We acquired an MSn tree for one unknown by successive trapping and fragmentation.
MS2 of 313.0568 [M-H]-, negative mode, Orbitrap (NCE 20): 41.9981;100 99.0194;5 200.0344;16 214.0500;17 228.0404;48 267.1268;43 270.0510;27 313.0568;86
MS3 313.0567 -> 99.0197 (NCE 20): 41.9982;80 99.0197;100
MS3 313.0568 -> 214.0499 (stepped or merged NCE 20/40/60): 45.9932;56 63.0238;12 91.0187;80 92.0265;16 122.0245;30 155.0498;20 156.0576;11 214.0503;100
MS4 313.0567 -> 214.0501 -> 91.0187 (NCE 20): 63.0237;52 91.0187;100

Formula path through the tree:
C14H9N4O5- -(C11H6N2O3)-> C3H3N2O2-
Formula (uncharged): C14H10N4O5. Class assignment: Organoheterocyclic compounds > Azolidines > Imidazolidines. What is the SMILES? O=C1CN(N=Cc2ccc(-c3ccc([N+](=O)[O-])cc3)o2)C(=O)N1. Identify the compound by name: dantrolene.
